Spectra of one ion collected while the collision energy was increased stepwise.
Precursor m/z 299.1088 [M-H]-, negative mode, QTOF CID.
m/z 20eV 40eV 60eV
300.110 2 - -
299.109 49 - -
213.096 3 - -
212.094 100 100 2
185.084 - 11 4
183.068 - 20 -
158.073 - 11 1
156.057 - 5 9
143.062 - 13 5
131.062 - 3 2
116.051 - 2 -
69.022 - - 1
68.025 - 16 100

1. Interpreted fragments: 185.084 C10H9N4-; 158.073 C9H8N3-; 143.062 C9H7N2-; 68.025 C2H2N3-
2. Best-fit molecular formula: C14H16N6S
3. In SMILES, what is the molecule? CCc1nsc(NCc2cccc(Cn3cncn3)c2)n1
4. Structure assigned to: 3-ethyl-N-({3-[(1H-1,2,4-triazol-1-yl)methyl]phenyl}methyl)-1,2,4-thiadiazol-5-amine
